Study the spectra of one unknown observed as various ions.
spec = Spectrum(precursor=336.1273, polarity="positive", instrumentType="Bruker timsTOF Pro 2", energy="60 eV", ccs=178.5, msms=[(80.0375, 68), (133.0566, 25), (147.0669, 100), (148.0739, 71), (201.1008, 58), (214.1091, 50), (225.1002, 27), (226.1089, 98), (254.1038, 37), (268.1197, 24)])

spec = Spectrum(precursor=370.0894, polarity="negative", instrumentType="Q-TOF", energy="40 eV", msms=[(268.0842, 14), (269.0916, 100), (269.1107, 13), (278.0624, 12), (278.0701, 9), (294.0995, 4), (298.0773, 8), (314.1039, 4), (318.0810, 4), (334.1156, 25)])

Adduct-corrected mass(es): 335.1200 from 336.1273 as [M+H]+, 335.1200 from 370.0894 as [M+Cl]-.
- Identify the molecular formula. C15H15F2N5O2
- Annotated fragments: from the [M+H]+ precursor, 268.1197 C14H14N5O+; 254.1038 C13H12N5O+; 226.1089 C12H12N5+; 147.0669 C7H7N4+
- Translate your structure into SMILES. COc1cc(Nc2nc(C)nc3c2cnn3C)ccc1OC(F)F
